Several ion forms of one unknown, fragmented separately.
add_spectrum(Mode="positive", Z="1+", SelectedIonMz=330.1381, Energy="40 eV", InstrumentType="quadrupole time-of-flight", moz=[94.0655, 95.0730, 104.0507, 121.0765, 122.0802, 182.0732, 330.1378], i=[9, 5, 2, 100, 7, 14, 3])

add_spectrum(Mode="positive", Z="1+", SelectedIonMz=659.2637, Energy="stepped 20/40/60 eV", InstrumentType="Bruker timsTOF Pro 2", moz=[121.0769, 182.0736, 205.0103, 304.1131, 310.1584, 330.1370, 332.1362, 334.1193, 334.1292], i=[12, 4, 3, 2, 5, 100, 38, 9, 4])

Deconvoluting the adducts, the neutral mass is 329.1308 from 330.1381 as [M+H]+; 329.1282 from 659.2637 as [2M+H]+.
{"formula": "C18H20ClN3O", "fragments": "from the [M+H]+ precursor, 182.0732 C10H13ClN+; 121.0765 C7H9N2+; 95.0730 C6H9N+; 94.0655 C6H8N+", "smiles": "O=C(NC1(Cc2cccc(Cl)c2)CC1)C1CCCc2[nH]ncc21", "name": "N-{1-[(3-chlorophenyl)methyl]cyclopropyl}-4,5,6,7-tetrahydro-1H-indazole-4-carboxamide"}
